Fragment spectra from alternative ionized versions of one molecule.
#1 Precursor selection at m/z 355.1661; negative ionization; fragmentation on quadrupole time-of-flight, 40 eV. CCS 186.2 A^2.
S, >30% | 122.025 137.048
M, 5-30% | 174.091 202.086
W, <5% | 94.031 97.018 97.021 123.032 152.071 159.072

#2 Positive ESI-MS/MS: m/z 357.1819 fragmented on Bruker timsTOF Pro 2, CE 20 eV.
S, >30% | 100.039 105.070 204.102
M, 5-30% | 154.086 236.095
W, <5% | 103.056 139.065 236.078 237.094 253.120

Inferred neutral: 356.1734 from 355.1661 as [M-H]-, 356.1746 from 357.1819 as [M+H]+
Empirical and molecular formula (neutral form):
C20H24N2O4
Write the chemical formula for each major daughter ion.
from the [M-H]- precursor, 202.086 C12H12NO2-; 174.091 C11H12NO-; 152.071 C8H10NO2-; 137.048 C7H7NO2-; 122.025 C6H4NO2-
Structure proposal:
COc1ccc(OC)c(NC(=O)CCC(=O)NC(C)c2ccccc2)c1
